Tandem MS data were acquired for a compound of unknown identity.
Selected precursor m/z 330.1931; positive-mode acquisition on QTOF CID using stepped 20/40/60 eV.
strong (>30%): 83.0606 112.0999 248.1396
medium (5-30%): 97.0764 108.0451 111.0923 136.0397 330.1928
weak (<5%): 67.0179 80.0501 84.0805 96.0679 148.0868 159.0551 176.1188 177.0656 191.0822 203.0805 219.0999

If [M+H]+ is correct, the neutral compound is 330.1931 - 1.0073 = 329.1858 Da.
Accurate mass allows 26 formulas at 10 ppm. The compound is C17H23N5O2 (+2.0 ppm, 9 rings plus double bonds).
Interpretation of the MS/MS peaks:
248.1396 C13H18N3O2+, loss of C4H6N2
136.0397 C7H6NO2+, loss of C10H18N4
112.0999 C6H12N2+, loss of C11H12N3O2
108.0451 C6H6NO+, loss of C11H18N4O
83.0606 C4H7N2+, loss of C13H17N3O2
What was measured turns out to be c1cnc(C2CN(C(=O)c3cc(C)nc(O)c3)CCN2CC)n1C, i.e. C17H23N5O2.
